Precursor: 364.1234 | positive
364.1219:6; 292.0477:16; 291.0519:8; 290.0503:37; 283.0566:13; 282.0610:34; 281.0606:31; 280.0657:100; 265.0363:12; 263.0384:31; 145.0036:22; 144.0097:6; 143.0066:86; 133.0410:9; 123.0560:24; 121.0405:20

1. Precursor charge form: [M+H]+
2. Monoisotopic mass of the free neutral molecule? 363.1150
3. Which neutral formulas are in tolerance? C18H19ClFN3O2 (+3.1 ppm), C15H23Cl2F4N (+4.8 ppm), C13H17ClF3N7 (-6.8 ppm), C15H20ClF6N (-7.5 ppm); 97 CHNOPSFCl formulas within 10 ppm
4. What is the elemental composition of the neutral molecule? C18H19ClFN3O2
5. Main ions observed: 290.0503 C14H10ClFN3O+, 280.0657 C13H12ClFN3O+, 263.0384 C13H9ClFN2O+, 143.0066 C7H5ClF+
6. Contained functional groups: amide, benzene ring, pyridine, aryl fluoride, aryl chloride
7. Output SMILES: c1cc(C(=O)NCc2ccc(F)c(Cl)c2)cnc1NC(=O)C(C)(C)C
8. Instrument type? Bruker timsTOF Pro 2
9. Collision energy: 40 eV
10. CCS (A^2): 199.5
